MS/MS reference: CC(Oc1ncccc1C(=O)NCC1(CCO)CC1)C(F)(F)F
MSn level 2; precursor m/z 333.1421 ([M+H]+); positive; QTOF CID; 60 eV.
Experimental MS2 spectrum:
x:66.034, ab:11, label:C4H4N+
x:67.018, ab:3, label:C4H3O+
x:77.020, ab:3, label:C3H3F2+
x:77.039, ab:4, label:C6H5+
x:78.034, ab:5, label:C5H4N+
x:79.054, ab:10, label:C6H7+
x:81.070, ab:4, label:C6H9+
x:94.029, ab:88
x:96.025, ab:4
x:122.024, ab:100
x:198.037, ab:3, label:C9H6F2NO2+
x:218.043, ab:4, label:C9H7F3NO2+
